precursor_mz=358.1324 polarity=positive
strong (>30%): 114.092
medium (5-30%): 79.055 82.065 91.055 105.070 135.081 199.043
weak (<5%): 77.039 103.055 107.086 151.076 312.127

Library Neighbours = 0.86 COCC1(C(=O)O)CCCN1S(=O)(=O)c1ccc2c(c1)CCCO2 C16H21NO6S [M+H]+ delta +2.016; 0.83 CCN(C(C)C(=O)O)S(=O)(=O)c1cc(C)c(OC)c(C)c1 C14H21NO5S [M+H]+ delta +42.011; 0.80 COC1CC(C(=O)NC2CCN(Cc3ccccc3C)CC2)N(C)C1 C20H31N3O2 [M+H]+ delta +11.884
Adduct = [M+H]+
Candidate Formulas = C16H23NO6S (+1.4 ppm), C15H13F2N9 (-3.0 ppm), C11H24ClN5O4S (+3.8 ppm), C25H15N3 (-4.1 ppm), C14H26ClFNO4P (-5.8 ppm); 72 CHNOPSFCl formulas within 10 ppm
Formula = C16H23NO6S
Fragments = 199.043 C9H11O3S+; 114.092 C6H12NO+; 105.070 C8H9+; 91.055 C7H7+; 82.065 C5H8N+
Smiles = COCC1(C(=O)O)CCCN1S(=O)(=O)c1ccc(OC)c(C)c1C
Instrument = Bruker timsTOF Pro 2
Collision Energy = stepped 20/40/60 eV
Ccs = 183.8
